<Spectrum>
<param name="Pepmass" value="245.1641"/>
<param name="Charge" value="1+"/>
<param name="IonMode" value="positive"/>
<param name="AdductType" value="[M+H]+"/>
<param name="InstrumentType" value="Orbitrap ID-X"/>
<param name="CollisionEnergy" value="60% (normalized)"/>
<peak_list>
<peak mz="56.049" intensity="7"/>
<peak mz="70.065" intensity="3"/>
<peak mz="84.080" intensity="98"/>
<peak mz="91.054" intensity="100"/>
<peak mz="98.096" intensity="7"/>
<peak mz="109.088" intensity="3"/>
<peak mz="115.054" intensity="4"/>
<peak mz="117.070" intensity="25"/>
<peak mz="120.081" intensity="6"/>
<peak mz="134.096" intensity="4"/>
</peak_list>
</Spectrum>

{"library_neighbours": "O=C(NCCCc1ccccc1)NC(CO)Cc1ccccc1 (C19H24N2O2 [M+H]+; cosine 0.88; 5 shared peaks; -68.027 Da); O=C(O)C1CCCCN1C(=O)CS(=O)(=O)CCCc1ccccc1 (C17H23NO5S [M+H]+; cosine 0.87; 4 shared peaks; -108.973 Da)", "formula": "C15H20N2O", "np_class": "Alkaloids / Lysine alkaloids / Quinolizidine alkaloids", "smiles": "O=C1NC(Cc2ccccc2)CN2CCCCC12", "name": "Verruculotoxin", "reported_from": "Talaromyces verruculosus"}
